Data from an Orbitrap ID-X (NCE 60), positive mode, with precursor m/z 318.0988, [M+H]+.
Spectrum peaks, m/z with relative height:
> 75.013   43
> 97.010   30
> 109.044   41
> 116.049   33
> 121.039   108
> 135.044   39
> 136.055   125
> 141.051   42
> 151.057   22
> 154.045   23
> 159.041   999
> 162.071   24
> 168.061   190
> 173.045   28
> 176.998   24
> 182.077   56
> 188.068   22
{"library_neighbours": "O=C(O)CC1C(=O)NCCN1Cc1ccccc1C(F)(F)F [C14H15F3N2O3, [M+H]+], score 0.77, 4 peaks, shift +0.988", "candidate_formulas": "C9H13ClFN9O (-0.1 ppm), C10H21Cl2N3O4 (+1.9 ppm), C11H18F3NO4S (+2.1 ppm), C12H14F3N5S (-2.1 ppm), C10H17F2NO8 (-2.2 ppm); 27 CHNOPSFCl formulas within 5 ppm", "formula": "C12H14F3N5S", "smiles": "Cn1nnnc1SCCNCc1ccccc1C(F)(F)F", "name": "2-[(1-methyl-1H-tetraazol-5-yl)sulfanyl]-N-[2-(trifluoromethyl)benzyl]ethanamine"}
